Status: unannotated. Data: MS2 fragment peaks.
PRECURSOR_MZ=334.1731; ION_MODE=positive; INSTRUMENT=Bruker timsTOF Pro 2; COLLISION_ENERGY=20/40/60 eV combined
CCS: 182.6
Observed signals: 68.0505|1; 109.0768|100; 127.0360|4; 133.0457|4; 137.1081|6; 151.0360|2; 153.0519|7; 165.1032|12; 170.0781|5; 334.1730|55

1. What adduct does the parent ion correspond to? [M+H]+
2. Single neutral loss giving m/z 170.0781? C9H12N2O
3. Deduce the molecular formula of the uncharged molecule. C18H21F2N3O
4. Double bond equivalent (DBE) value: 9
5. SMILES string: Cc1n[nH]c(C)c1CC(C)C(=O)NC1CC1c1ccc(F)cc1F
